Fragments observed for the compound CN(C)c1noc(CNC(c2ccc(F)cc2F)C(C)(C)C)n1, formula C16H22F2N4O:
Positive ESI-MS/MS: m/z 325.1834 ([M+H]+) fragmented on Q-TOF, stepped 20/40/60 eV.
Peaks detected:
101.020	2
101.039	11
114.067	3	C4H8N3O+
121.045	10
127.036	100	C7H5F2+
141.052	54	C8H7F2+
143.093	14	C5H11N4O+
183.099	23	C11H13F2+
Ion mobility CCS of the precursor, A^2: 176.1
